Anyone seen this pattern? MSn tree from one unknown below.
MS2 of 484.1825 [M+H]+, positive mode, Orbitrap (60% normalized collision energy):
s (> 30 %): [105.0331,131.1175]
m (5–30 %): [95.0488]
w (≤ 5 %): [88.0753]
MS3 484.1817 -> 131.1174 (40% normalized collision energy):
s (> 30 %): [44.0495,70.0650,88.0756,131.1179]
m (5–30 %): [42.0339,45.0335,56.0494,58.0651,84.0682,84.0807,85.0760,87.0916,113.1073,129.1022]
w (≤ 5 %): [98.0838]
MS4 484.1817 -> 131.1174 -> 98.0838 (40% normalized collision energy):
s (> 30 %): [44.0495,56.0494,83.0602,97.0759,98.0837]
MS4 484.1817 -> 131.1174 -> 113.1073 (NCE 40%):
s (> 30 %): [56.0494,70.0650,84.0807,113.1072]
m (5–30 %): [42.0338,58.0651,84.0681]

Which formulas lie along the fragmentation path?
C26H31ClN3O2S+ -(C20H16ClNOS)-> C6H15N2O+ -(CH5O)-> C5H10N2+
C26H31ClN3O2S+ -(C20H16ClNOS)-> C6H15N2O+ -(H2O)-> C6H13N2+
Write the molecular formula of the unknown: C26H30ClN3O2S. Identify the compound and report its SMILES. CCc1cc(C(c2ccc(Cl)cc2)N2CCN(CCO)CC2)c(NC(=O)c2ccccc2)s1.
